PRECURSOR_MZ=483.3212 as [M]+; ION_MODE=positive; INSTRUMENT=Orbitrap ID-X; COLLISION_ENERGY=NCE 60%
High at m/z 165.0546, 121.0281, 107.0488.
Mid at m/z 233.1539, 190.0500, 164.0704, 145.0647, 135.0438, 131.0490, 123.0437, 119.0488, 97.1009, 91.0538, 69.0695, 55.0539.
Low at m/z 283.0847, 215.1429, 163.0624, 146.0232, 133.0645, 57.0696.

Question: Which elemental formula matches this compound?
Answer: C29H43N2O4+
Question: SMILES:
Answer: c1cccc(OCCCCCCCC)c1C(=O)Nc1ccc(C(=O)OCC[N+](C)(CC)CC)cc1
Question: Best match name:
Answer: Otilonium
